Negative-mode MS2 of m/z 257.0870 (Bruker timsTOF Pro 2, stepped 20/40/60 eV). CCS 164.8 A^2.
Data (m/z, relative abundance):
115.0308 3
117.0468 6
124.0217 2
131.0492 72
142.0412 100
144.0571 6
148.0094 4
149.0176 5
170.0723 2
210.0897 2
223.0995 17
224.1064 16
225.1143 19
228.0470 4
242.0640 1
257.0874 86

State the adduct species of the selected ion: [M-H]-. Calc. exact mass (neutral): 258.0939. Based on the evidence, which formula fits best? C13H14N4S. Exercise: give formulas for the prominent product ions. 144.0571 C8H6N3-; 131.0492 C7H5N3-; 117.0468 C7H5N2-. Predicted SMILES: c1ccc2[nH]c(NCc3csc(CC)n3)nc2c1.
